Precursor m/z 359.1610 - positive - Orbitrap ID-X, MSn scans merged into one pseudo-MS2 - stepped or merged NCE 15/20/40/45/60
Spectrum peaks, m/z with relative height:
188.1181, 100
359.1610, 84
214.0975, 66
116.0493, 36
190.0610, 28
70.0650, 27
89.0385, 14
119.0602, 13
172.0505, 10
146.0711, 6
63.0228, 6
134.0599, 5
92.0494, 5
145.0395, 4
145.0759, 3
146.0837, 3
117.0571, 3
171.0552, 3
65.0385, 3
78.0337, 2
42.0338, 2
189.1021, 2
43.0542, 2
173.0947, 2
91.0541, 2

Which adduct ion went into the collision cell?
[M+H]+
What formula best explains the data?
C20H18N6O
What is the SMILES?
Cc1ncn(-c2ccc(NC(=O)c3cc(-c4ccccn4)n[nH]3)cc2)c1C
